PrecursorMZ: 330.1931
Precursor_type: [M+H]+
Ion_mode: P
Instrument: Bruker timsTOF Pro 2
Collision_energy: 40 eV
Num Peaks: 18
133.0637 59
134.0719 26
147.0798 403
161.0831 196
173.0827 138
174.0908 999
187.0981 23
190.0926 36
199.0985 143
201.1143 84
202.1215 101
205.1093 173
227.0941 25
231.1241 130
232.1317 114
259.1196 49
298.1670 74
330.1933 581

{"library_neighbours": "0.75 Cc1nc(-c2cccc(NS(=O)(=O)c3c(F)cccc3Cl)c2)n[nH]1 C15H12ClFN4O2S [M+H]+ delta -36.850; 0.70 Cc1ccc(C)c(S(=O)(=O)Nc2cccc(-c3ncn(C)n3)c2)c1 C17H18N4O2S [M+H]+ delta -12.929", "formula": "C17H23N5O2", "fragments": "298.1670 C16H20N5O+; 231.1241 C12H15N4O+; 205.1093 C10H13N4O+; 201.1143 C11H13N4+; 199.0985 C11H11N4+; 173.0827 C9H9N4+; 161.0831 C8H9N4+; 133.0637 C9H9O+", "groups": "amide, methoxy, pyridine, pyrrolidine, pyrazole", "smiles": "COC1CC(C(=O)N2CCCC2)N(c2ccnc3c2cnn3C)C1", "name": "(2S,4S)-4-methoxy-1-{1-methyl-1H-pyrazolo[3,4-b]pyridin-4-yl}-2-(pyrrolidine-1-carbonyl)pyrrolidine"}
